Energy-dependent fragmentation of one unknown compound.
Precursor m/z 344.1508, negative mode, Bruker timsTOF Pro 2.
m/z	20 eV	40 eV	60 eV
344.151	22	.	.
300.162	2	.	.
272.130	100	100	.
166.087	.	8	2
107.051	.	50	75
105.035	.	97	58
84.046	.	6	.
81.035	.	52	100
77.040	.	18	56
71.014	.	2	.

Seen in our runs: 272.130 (C16H18NO3-) tops the low-energy scan, 81.035 (C5H5O-) tops the high-energy scan.
Adduct	[M-H]-
Fragments	272.130 C16H18NO3-, 107.051 C7H7O-, 105.035 C7H5O-, 81.035 C5H5O-, 77.040 C6H5-
Formula	C19H23NO5
Smiles	Cc1ccc(C2COCCN2Cc2ccc(OC(C)C(=O)O)cc2)o1
